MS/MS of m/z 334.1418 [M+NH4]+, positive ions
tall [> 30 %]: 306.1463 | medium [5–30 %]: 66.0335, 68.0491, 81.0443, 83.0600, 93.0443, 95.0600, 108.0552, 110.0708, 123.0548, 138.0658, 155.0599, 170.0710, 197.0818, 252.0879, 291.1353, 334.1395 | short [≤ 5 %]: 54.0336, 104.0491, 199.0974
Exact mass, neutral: 316.1093. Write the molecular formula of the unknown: C13H20N2O5S. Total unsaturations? 5. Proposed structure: CCC1(NC(=O)c2cc(S(N)(=O)=O)c(C)o2)CCOCC1. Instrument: Orbitrap ID-X. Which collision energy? NCE 15/20/60 merged.
